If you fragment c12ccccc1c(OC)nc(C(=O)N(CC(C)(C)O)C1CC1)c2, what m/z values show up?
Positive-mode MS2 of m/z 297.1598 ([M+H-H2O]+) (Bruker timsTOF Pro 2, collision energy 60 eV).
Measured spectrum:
mz,intensity,formula
115.0415,100,C8H5N+
115.0472,32,
143.0379,59,C9H5NO+
